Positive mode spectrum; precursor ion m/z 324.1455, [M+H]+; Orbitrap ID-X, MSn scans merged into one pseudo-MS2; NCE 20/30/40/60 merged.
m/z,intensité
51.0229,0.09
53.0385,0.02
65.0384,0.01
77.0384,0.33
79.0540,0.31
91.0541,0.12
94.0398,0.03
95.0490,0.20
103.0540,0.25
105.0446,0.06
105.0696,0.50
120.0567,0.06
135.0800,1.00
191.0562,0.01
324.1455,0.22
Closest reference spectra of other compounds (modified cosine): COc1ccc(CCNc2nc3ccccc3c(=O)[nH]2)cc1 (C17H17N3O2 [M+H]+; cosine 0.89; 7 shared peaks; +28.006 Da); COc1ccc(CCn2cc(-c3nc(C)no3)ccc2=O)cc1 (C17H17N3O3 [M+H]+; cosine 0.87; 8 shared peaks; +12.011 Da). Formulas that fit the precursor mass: C17H17N5O2 (0.0 ppm), C9H18F5N5O2 (+0.5 ppm), C10H22F4N3O2P (-1.1 ppm), C14H18FN5O3 (-3.5 ppm); 17 CHNOPSFCl formulas within 5 ppm. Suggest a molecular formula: C17H17N5O2. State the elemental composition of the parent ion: C17H18N5O2+. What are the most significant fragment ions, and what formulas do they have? 135.0800 C9H11O+, 105.0696 C8H9+, 77.0384 C6H5+. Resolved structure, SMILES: COc1ccccc1CCNC(=O)c1ccc(-n2cccn2)nn1.
